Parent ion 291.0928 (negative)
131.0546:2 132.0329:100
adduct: [M-H]-
formula: C13H16N4O2S
smiles: C1COCCC1CSc1nnnn1-c1ccc(O)cc1
instrument: Bruker timsTOF Pro 2
collision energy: 20 eV
ccs: 165.3
